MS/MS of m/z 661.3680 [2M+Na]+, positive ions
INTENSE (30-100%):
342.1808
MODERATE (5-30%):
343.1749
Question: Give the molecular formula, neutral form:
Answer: C17H25N3O3
Question: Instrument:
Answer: Bruker timsTOF Pro 2
Question: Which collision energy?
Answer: 20 eV
Question: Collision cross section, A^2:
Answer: 254.3
